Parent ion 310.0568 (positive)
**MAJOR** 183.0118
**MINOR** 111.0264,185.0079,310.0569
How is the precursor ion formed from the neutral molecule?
[M+H]+
Give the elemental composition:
C14H15NO3S2
Assign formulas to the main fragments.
183.0118 C8H7O3S+; 111.0264 C6H7S+
SMILES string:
c1csc(CCNC(=O)c2ccccc2S(C)(=O)=O)c1
Instrument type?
Bruker timsTOF Pro 2
Which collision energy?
20 eV
Collision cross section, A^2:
163.7
